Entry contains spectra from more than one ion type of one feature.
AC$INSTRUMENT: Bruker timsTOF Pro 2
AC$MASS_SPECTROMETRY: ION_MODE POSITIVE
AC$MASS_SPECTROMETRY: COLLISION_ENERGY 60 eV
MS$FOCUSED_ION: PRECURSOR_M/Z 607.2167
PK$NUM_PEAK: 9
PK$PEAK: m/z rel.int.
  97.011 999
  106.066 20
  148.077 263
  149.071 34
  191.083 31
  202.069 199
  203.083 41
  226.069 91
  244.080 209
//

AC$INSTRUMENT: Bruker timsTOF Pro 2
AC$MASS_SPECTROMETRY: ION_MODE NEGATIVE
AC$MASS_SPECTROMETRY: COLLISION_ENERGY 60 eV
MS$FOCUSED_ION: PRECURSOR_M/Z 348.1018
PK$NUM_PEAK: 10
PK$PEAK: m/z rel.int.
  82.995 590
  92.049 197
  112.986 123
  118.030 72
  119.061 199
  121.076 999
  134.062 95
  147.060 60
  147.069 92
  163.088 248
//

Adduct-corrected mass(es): 303.1047 from 607.2167 as [2M+H]+; 303.1036 from 348.1018 as [M+HCOO]-.
formula	C15H17N3O2S
fragments	from the [M+HCOO]- precursor, 163.088 C9H11N2O-, 121.076 C7H9N2-, 119.061 C7H7N2-, 92.049 C6H6N-, 82.995 C4H3S-
smiles	CC(=O)Nc1cccc(CNC(=O)NCc2cccs2)c1
